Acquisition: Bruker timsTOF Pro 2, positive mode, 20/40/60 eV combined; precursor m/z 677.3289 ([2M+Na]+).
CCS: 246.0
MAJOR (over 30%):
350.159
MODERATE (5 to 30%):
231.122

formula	C17H21N5O2
rdbe	10
smiles	Cn1cc(NC(=O)C2CCCN(C(=O)Nc3ccccc3)C2)cn1
